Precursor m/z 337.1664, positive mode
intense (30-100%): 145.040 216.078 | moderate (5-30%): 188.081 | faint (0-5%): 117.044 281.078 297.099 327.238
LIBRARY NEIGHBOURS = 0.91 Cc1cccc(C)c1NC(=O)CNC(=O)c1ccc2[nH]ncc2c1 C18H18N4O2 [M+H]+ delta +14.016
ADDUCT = [M+H]+
NEUTRAL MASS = 336.1586
FORMULA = C19H20N4O2
FRAGMENTS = 216.078 C11H10N3O2+; 188.081 C10H10N3O+; 145.040 C8H5N2O+; 117.044 C7H5N2+
GROUPS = amide, benzene ring, imidazole
SMILES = C(=O)(CN(C)C(=O)c1ccc2[nH]cnc2c1)Nc1ccccc1CC
NAME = 2-[1-(1H-1,3-benzodiazol-5-yl)-N-methylformamido]-N-(2-ethylphenyl)acetamide
INSTRUMENT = Bruker timsTOF Pro 2
COLLISION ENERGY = 20 eV
CCS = 246.3
